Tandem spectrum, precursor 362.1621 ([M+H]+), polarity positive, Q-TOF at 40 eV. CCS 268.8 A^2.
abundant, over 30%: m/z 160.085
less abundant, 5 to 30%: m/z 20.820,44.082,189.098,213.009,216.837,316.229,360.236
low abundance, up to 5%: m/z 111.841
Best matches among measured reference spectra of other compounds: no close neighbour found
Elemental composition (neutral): C20H19N5O2
Can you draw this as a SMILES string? Cc1cccc(-n2cc(C(=O)N3Cc4ccccc4CC3C(N)=O)nn2)c1
Which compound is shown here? (3S)-2-[1-(3-methylphenyl)-1H-1,2,3-triazole-4-carbonyl]-1,2,3,4-tetrahydroisoquinoline-3-carboxamide
